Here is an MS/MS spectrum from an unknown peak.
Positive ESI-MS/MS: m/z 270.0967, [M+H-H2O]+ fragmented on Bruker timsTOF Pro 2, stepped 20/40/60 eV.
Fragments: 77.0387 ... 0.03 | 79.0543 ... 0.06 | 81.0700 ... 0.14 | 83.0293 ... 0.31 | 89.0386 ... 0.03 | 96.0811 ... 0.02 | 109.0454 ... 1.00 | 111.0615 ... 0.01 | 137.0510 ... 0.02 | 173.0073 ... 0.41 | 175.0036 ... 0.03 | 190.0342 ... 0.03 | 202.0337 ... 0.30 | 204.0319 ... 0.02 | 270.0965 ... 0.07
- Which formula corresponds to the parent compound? C13H18FNO3S
- Give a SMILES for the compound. Cc1cc(F)cc(S(=O)(=O)NCC2CCCC2O)c1
